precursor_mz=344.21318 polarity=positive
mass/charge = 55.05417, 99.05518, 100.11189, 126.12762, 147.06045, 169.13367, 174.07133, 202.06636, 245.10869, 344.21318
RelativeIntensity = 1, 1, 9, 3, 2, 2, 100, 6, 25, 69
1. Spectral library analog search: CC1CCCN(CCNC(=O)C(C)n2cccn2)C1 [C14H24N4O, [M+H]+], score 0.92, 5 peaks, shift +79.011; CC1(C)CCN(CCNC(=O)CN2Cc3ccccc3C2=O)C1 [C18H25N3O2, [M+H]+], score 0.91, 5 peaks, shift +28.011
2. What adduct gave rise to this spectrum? [M+H]+
3. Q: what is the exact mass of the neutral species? 343.2060
4. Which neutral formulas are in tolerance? C20H26FN3O (-0.3 ppm), C11H29N5O7 (-2.3 ppm), C17H27F2N3O2 (-3.6 ppm), C15H29N5O2S (+5.0 ppm); 11 CHNOPSFCl formulas within 5 ppm
5. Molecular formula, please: C20H26FN3O
6. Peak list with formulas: 245.10869 C14H14FN2O+; 202.06636 C12H9FNO+; 174.07133 C11H9FN+; 126.12762 C8H16N+; 100.11189 C6H14N+
7. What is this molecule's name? 2-[1-(4-FLUOROPHENYL)-1H-PYRROL-2-YL]-N-[2-(2-METHYLPIPERIDIN-1-YL)ETHYL]ACETAMIDE
8. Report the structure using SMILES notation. CC1CCCCN1CCNC(=O)Cc1cccn1-c1ccc(F)cc1
9. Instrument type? Orbitrap ID-X
10. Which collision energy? NCE 20/45/60 merged
